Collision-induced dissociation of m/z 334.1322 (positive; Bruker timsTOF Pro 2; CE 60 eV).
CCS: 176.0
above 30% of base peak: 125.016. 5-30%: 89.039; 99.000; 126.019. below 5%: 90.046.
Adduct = [M+H]+
Formula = C17H20ClN3O2
Smiles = Cc1c(C2CN(Cc3ccccc3Cl)CC2C(=O)O)cnn1C
